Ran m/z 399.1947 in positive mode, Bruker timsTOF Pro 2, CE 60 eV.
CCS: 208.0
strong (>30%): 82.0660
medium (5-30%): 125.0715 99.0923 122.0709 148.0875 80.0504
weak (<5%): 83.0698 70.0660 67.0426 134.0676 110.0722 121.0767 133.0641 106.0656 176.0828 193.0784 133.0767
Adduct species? [M+H]+
Proposed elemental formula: C20H23FN6O2
What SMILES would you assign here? Cc1c(-c2cc(CN3CCC(NC(=O)Nc4ccc(F)cc4)C3)on2)cnn1C
